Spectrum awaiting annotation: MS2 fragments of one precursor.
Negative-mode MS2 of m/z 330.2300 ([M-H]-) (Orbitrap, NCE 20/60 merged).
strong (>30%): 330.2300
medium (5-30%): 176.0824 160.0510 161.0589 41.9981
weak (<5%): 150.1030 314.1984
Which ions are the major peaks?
176.0824 C9H10N3O-; 161.0589 C8H7N3O-; 160.0510 C8H6N3O-
Fragment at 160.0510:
C8H6N3O-
Empirical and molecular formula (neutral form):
C18H29N5O
Functional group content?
tertiary amine, urea, piperidine, pyrrolidine, pyrimidine
Elucidated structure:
c1(C(C)(C)C)ncc(NC(=O)N2CCCC(N3CCCC3)C2)cn1
